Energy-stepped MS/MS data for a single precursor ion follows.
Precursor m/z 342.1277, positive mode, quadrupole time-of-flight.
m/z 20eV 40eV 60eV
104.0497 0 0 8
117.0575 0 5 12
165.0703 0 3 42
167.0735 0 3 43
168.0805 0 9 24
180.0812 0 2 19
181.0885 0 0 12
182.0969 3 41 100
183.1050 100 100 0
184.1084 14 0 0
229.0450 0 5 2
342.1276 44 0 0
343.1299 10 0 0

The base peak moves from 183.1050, C13H13N+, at the lowest energy to 182.0969, C13H12N+, at the highest.
Q: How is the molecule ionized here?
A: [M+H]+
Q: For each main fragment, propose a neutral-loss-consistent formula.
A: 183.1050 C13H13N+, 182.0969 C13H12N+, 181.0885 C13H11N+, 180.0812 C13H10N+, 168.0805 C12H10N+, 167.0735 C12H9N+, 165.0703 C13H9+
Q: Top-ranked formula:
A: C18H19N3O2S
Q: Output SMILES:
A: Cc1nc(S(=O)(=O)N(C)c2ccccc2-c2ccccc2)cn1C
